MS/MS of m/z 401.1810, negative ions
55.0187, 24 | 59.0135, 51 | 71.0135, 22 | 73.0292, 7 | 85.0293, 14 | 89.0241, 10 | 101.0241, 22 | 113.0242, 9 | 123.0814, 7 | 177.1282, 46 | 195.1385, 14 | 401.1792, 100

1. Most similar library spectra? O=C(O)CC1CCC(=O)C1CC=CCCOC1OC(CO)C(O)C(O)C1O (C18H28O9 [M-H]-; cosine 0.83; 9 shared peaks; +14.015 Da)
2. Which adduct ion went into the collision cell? [M-H]-
3. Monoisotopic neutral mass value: 402.1890
4. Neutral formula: C19H30O9
5. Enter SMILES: CC(CCC1C(C(=O)O)=CC(=O)CC1(C)C)OC1OC(CO)C(O)C(O)C1O
6. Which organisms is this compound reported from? Ornithogalum umbellatum
7. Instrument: Orbitrap ID-X, MSn scans merged into one pseudo-MS2
8. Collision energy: stepped or merged NCE 20/40/45/60
